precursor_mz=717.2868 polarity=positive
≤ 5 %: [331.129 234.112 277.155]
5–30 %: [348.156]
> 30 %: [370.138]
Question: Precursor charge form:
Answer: [2M+Na]+
Question: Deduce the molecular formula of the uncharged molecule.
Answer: C17H21N3O5
Question: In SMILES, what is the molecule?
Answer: COc1cc2c(cc1OC)CCN(C(=O)CC1NC(=O)NC1=O)CC2
Question: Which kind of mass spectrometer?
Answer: Bruker timsTOF Pro 2
Question: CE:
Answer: stepped 20/40/60 eV
Question: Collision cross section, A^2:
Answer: 244.4
